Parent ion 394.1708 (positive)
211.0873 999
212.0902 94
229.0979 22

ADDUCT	[M+H]+
CANDIDATE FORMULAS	C21H23N5OS (+3.0 ppm), C15H23ClF3N7 (-5.2 ppm), C15H25ClF5N3O (+7.4 ppm); 102 CHNOPSFCl formulas within 10 ppm
FORMULA	C21H23N5OS
FRAGMENTS	211.0873 C13H11N2O+
SMILES	O=C(Nc1nc(CN2CCCC2)cs1)c1cc(C2CC2)nn1-c1ccccc1
INSTRUMENT	Bruker timsTOF Pro 2
COLLISION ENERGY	40 eV
CCS	207.6
